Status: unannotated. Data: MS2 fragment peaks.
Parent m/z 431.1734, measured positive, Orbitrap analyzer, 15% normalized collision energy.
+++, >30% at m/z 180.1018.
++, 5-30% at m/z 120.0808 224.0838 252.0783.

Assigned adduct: [M+H]+. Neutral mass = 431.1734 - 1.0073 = 430.1661 Da.
Neutral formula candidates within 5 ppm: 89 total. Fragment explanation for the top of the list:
C23H27ClN2O4 +0.4 ppm, 100%
C18H24F2N4O6 -0.6 ppm, 100%
C22H27N2O5P +0.8 ppm, 100%
C12H25F3N10S2 +0.9 ppm, 100%
C21H23FN4O5 +2.0 ppm, 100%
Product-ion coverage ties C23H27ClN2O4 with C18H24F2N4O6; formula assigned as C23H27ClN2O4 (+0.4 ppm, RDBE 11).
Product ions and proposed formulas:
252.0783 C13H15ClNO2+, loss of C10H13NO2
224.0838 C12H15ClNO+, loss of C11H13NO3
180.1018 C10H14NO2+, loss of C13H14ClNO2
120.0808 C8H10N+, loss of C15H18ClNO4; phenylalanine immonium
Fragmentation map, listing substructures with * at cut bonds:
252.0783 *C(=O)C(CC(C)C)NC(=O)c1ccc(Cl)cc1
224.0838 *C(CC(C)C)NC(=O)c1ccc(Cl)cc1
180.1018 *NC(Cc1ccccc1)C(=O)OC
120.0808 *NC(*)Cc1ccccc1
The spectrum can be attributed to methyl N-((4-chlorophenyl)carbonyl)leucylphenylalaninate, C23H27ClN2O4, COC(=O)C(Cc1ccccc1)NC(=O)C(CC(C)C)NC(=O)c1ccc(Cl)cc1.
